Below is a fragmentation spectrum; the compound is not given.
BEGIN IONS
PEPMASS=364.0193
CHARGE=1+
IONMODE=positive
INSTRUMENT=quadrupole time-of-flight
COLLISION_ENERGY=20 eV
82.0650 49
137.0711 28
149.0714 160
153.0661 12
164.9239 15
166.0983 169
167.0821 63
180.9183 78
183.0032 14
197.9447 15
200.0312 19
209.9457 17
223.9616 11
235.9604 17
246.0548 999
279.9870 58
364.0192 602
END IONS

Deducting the [M+H]+ adduct from the precursor gives 364.0193 - 1.0073 = 363.0120 Da.
Accurate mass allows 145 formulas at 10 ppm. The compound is C12H14ClN3O4S2 (+1.6 ppm, 7 rings plus double bonds).
The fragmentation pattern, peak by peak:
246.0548 C8H12N3O4S+, loss of C4H3ClS
180.9183 C4H2ClO2S2+, loss of C8H13N3O2
167.0821 C8H11N2O2+, loss of C4H4ClNO2S2
166.0983 C8H12N3O+, loss of C4H3ClO3S2
149.0714 C8H9N2O+, loss of C4H6ClNO3S2
Cleaved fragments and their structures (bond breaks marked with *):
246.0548 *S(=O)(=O)NCC1CCC(c2nc(C)no2)O1
180.9183 *S(=O)(=O)c1ccc(Cl)s1
167.0821 *CC1CCC(c2nc(C)no2)O1
Matched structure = 5-chloro-N-{[(2R,5S)-5-(3-methyl-1,2,4-oxadiazol-5-yl)oxolan-2-yl]methyl}thiophene-2-sulfonamide, C12H14ClN3O4S2, Cc1noc(C2CCC(CNS(=O)(=O)c3ccc(Cl)s3)O2)n1
